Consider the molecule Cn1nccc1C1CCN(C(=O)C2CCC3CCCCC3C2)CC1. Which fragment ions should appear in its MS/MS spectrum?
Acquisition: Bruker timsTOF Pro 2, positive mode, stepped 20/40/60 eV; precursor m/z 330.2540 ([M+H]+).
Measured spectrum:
67.0542 / 58
79.0542 / 66
81.0698 / 525
84.0807 / 142
93.0700 / 21
95.0856 / 399
137.1328 / 194
166.1344 / 1000
330.2542 / 965
Ion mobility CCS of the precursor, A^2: 190.6
